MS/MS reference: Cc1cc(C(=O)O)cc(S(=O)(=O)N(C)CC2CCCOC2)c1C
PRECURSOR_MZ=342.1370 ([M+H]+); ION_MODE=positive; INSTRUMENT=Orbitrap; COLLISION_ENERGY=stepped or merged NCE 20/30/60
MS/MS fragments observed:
major, above 30% of base peak: 240.069 [C11H14NO3S+], 149.060 [C9H9O2+], 342.137 [C16H24NO5S+], 81.070 [C6H9+], 324.127 [C16H22NO4S+], 105.070 [C8H9+], 133.065 [C9H9O+], 151.075 [C9H11O2+], 121.065 [C8H9O+], 79.054 [C6H7+] | moderate, 5-30%: 167.070, 256.064 [C11H14NO4S+], 44.050 [C2H6N+], 103.054 [C8H7+], 213.022 [C9H9O4S+]
